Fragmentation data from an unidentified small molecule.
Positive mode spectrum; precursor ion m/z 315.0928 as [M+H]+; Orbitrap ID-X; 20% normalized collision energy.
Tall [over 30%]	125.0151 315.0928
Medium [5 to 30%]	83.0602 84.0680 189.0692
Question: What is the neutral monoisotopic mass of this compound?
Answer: 314.0856
Question: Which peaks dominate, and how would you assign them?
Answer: 189.0692 C7H13N2O2S+; 125.0151 C7H6Cl+; 84.0680 C4H8N2+; 83.0602 C4H7N2+
Question: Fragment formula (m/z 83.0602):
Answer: C4H7N2+
Question: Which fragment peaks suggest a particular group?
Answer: 125.0151 = chlorobenzyl
Question: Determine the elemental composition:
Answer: C14H19ClN2O2S
Question: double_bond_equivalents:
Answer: 6
Question: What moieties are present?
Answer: tertiary amine, sulfonamide, benzene ring, piperazine, aryl chloride
Question: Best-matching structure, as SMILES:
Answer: O=S(=O)(C1CC1)N1CCN(Cc2ccc(Cl)cc2)CC1
